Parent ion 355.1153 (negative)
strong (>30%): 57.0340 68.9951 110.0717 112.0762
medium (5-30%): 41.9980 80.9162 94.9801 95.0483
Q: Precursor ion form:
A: [M+Cl]-
Q: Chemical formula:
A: C13H19F3N4O2
Q: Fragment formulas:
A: 110.0717 C5H8N3-, 68.9951 CF3-, 57.0340 C3H5O-
Q: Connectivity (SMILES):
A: Cc1cc(NC(=O)N2CCCC(O)(C(F)(F)F)CC2)n(C)n1
Q: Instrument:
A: Orbitrap ID-X
Q: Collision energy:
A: 60% (normalized)
